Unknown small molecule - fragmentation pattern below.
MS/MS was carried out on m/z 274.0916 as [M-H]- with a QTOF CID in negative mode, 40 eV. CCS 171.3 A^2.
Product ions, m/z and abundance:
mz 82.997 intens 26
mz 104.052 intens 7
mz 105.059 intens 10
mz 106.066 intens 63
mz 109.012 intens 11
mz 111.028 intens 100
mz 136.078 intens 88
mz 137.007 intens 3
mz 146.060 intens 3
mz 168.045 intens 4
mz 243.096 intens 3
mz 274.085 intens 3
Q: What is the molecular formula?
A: C15H17NO2S
Q: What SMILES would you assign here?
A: COCc1cccc(NC(=O)CCc2cccs2)c1
